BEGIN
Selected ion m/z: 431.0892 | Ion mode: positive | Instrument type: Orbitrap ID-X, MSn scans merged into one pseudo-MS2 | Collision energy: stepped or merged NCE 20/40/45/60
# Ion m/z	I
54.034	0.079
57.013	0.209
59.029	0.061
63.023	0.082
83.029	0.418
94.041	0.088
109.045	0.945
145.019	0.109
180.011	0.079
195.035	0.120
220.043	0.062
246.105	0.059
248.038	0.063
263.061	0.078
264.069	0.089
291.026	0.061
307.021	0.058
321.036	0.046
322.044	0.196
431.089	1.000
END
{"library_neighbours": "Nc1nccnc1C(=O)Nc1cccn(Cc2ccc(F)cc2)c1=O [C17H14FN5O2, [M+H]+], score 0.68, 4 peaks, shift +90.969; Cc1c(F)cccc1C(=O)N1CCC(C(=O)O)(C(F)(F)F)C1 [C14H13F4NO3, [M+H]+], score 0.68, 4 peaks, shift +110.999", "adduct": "[M+H]+", "formula": "C21H19FN2O3S2", "fragments": "322.044 C14H14N2O3S2+; 307.021 C13H11N2O3S2+; 291.026 C13H11N2O2S2+; 109.045 C7H6F+; 94.041 C6H6O+", "groups": "methoxy; thioether; benzene ring; pyrimidine; aryl fluoride", "smiles": "COc1ccc(-n2c(SCc3ccccc3F)nc3c(c2=O)SCC3)cc1OC"}
